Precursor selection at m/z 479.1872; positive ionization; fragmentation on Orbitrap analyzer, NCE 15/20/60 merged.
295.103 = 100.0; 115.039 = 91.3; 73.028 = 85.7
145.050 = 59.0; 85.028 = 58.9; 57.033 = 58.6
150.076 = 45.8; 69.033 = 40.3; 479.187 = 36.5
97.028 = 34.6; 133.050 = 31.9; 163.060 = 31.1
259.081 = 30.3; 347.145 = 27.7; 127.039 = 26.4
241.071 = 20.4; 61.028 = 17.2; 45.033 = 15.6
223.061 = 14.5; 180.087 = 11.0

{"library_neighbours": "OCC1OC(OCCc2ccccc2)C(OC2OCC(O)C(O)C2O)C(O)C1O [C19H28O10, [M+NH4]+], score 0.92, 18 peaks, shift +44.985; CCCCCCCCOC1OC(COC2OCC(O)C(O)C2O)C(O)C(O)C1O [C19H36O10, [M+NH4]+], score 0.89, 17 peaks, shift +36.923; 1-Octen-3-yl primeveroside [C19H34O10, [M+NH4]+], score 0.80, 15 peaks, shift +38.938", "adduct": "[M+NH4]+", "candidate_formulas": "C19H27NO12 (+0.1 ppm), C22H25F5NO2P (-2.0 ppm), C22H17F2N9O (+2.1 ppm), C18H31ClF2NO6P (-2.6 ppm), C20H35Cl2F2NS2 (-4.8 ppm); 132 CHNOPSFCl formulas within 5 ppm", "formula": "C19H27NO12", "class": "Organic oxygen compounds > Organooxygen compounds > Carbohydrates and carbohydrate conjugates", "np_class": "Shikimates and Phenylpropanoids; Phenylethanoids (C6-C2); Phenylethanoids", "smiles": "O=[N+]([O-])CCc1ccc(OC2OC(COC3OCC(O)C(O)C3O)C(O)C(O)C2O)cc1", "name": "Thalictricoside", "main_family": "Alismataceae"}
